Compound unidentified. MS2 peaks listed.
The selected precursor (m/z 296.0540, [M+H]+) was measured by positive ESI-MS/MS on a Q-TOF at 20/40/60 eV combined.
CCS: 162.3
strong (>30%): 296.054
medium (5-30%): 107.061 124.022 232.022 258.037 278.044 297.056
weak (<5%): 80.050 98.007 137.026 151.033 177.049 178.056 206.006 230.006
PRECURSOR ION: C9H15FN3O3S2+
FORMULA: C9H14FN3O3S2
RDBE: 4
GROUPS: alcohol; aniline nitrogen; sulfonamide; pyrrolidine; thiazole
SMILES: Cc1nc(N2CC(F)CC2CO)sc1S(N)(=O)=O
